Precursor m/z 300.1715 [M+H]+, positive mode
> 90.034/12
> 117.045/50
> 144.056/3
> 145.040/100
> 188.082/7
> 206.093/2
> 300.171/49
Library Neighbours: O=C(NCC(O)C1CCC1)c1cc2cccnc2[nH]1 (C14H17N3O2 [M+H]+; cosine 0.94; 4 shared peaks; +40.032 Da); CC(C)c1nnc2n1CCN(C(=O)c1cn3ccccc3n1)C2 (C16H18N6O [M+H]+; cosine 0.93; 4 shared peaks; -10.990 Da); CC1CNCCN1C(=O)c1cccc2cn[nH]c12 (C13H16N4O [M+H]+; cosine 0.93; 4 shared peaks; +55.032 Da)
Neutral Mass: 299.1634
Formula: C17H21N3O2
Fragments: 188.082 C10H10N3O+; 145.040 C8H5N2O+; 117.045 C7H5N2+
Smiles: O=C(c1cccc2[nH]cnc12)N1CCOCC2(CCCC2)C1
Instrument: Bruker timsTOF Pro 2
Collision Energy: 20/40/60 eV combined
Ccs: 170.9
